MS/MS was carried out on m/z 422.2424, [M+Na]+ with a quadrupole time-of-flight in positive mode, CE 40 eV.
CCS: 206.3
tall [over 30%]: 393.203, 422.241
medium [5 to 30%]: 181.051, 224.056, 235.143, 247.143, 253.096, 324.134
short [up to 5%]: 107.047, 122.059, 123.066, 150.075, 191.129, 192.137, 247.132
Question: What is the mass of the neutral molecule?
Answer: 399.2522
Question: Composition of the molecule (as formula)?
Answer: C23H33N3O3
Question: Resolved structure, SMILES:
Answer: CCOc1cccc2[nH]cc(CCNC(=O)N3CCC(OC4CCCC4)CC3)c12
Question: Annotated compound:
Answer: 4-(cyclopentyloxy)-N-[2-(4-ethoxy-1H-indol-3-yl)ethyl]piperidine-1-carboxamide
